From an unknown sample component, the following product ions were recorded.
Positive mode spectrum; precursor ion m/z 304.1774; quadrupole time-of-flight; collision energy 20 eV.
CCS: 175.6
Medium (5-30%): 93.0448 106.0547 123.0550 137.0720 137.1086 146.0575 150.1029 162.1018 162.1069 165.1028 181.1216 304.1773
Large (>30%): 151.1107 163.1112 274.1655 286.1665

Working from [M+H]+: M = 304.1774 - 1.0073 = 303.1701 Da.
Within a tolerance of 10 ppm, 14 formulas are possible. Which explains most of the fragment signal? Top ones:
C12H22FN5O3 -1.8 ppm, 58%
C15H21N5O2 +2.0 ppm, 96%
C13H26N3O3P -3.5 ppm, 55%
C10H21F4N5O +6.3 ppm, 53%
C12H25N5O2S -9.1 ppm, 54%
On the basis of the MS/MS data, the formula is C15H21N5O2 (+2.0 ppm; 8 rings and double bonds).
The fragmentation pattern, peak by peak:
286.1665 C15H20N5O+, loss of water (H2O)
165.1028 C9H13N2O+, loss of C6H9N3O
150.1029 C8H12N3+, loss of C7H10N2O2
137.1086 C8H13N2+, loss of C7H9N3O2
137.0720 C7H9N2O+, loss of C8H13N3O
106.0547 C6H6N2+, loss of C9H16N3O2
93.0448 C5H5N2+, loss of C10H17N3O2
This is (2R,3S)-2-(1,5-dimethyl-1H-pyrazol-4-yl)-N-[(3-methoxypyrazin-2-yl)methyl]oxolan-3-amine (C15H21N5O2): COc1nccnc1CNC1CCOC1c1cnn(C)c1C
